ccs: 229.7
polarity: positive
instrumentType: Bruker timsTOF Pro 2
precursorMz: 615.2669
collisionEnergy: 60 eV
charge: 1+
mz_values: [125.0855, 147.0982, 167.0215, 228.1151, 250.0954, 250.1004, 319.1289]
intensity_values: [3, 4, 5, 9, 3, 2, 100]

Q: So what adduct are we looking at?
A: [2M+Na]+
Q: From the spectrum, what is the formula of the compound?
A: C15H16N6O
Q: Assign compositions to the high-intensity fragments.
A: 319.1289 C15H16N6NaO+; 228.1151 C13H14N3O+; 167.0215 C8H4N2NaO+
Q: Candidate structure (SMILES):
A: O=C(c1n[nH]c2ccccc12)N1CCCC1Cn1ccnn1
